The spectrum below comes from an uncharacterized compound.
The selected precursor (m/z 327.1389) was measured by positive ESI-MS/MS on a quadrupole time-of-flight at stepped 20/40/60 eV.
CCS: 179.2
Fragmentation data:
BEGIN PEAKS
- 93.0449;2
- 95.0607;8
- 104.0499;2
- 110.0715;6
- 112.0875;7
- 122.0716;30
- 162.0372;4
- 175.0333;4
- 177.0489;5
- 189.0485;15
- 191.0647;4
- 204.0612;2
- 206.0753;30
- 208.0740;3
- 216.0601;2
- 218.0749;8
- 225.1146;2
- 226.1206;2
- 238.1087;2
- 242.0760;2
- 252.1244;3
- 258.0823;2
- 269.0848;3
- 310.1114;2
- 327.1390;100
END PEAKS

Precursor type [M+H]+; M(neutral) = 327.1389 - 1.0073 = 326.1316 Da.
Only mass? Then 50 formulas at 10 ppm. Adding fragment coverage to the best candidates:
C16H18N6S +0.8 ppm, 100%
C13H16F2N6O2 +4.1 ppm, 96%
C12H18N6O5 -6.9 ppm, 94%
C16H18N6S explains the most fragment signal, so it is taken as the formula (+0.8 ppm, 11 rings plus double bonds).
Assigned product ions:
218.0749 C11H12N3S+, loss of C5H7N3
206.0753 C10H12N3S+, loss of C6H7N3
189.0485 C10H9N2S+, loss of C6H10N4
177.0489 C9H9N2S+, loss of C7H10N4
175.0333 C9H7N2S+, loss of C7H12N4
122.0716 C6H8N3+, loss of C10H11N3S
112.0875 C5H10N3+, loss of C11H9N3S
110.0715 C5H8N3+, loss of C11H11N3S
95.0607 C5H7N2+, loss of C11H12N4S
So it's Cc1nc(N2Cc3c(N)nn(C)c3C2)c2c3c(sc2n1)CCC3, which fits C16H18N6S.
